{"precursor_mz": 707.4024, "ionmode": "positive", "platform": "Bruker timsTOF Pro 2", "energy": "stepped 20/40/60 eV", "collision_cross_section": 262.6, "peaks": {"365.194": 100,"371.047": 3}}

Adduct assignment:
[2M+Na]+
Exact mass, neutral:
342.2056
What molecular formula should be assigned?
C19H26N4O2
Fragmentation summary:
365.194 C19H26N4NaO2+
